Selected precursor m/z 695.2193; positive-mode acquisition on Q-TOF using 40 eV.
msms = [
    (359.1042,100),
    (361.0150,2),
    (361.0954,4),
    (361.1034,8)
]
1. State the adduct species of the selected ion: [2M+Na]+
2. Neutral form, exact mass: 336.1144
3. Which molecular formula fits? C16H20N2O4S
